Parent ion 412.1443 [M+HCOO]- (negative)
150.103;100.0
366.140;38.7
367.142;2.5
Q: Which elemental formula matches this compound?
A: C19H21N5OS
Q: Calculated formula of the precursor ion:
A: C20H22N5O3S-
Q: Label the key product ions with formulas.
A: 366.140 C19H20N5OS-; 150.103 C8H12N3-
Q: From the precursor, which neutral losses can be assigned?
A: CH2O2 (formic acid from the adduct) to 366.140
Q: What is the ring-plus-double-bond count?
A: 12
Q: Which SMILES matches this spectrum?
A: O=C(NCc1csc(-c2ccccc2)n1)N1CCC(c2ccn[nH]2)CC1
Q: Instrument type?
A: Bruker timsTOF Pro 2
Q: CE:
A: 20 eV
Q: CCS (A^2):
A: 203.5
